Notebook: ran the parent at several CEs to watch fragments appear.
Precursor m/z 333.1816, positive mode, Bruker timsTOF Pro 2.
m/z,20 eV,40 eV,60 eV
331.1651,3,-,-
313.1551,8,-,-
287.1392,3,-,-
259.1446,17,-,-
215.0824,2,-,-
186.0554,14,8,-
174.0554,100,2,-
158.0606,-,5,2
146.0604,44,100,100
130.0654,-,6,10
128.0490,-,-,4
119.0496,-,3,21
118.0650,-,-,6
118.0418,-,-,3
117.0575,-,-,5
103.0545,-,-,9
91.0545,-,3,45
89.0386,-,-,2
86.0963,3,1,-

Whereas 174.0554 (C10H8NO2+) is the most intense fragment under gentle conditions, 146.0604 (C9H8NO+) prevails under harsh ones.
Adduct: [M+H]+
Fragments: 259.1446 C15H19N2O2+; 174.0554 C10H8NO2+; 146.0604 C9H8NO+; 119.0496 C8H7O+; 91.0545 C7H7+
Formula: C18H24N2O4
Smiles: O(CC)C(=O)C(C)(NC(=O)CN1Cc2ccccc2C1=O)C(C)C
